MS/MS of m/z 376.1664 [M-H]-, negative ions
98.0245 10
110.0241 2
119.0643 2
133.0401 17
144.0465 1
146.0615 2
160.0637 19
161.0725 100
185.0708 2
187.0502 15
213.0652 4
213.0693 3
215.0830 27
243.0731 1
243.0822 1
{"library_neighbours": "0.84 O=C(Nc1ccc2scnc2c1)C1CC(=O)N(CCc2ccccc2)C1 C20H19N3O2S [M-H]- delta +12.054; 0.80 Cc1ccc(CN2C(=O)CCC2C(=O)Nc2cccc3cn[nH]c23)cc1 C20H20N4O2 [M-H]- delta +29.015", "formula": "C22H23N3O3", "precursor_ion": "C22H22N3O3-", "groups": "amide; lactam; benzene ring", "smiles": "O=C1CCc2cc(NC(=O)C3CC(=O)N(CCc4ccccc4)C3)ccc2N1", "instrument": "Bruker timsTOF Pro 2", "collision_energy": "60 eV", "ccs": "201.3"}
